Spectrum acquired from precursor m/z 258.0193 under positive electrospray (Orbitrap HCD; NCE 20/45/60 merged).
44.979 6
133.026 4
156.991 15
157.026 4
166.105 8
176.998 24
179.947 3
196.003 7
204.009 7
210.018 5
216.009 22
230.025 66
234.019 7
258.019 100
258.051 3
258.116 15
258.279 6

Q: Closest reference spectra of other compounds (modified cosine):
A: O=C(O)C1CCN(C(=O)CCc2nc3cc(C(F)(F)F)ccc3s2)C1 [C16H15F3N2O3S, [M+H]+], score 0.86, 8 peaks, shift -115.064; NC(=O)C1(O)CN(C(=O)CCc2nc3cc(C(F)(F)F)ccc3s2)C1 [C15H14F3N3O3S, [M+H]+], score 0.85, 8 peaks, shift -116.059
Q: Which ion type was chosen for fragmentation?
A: [M+H-H2O]+
Q: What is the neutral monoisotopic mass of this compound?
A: 275.0228
Q: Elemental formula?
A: C11H8F3NO2S
Q: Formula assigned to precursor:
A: C11H7F3NOS+
Q: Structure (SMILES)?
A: c1cc(C(F)(F)F)cc2nc(CCC(=O)O)sc12
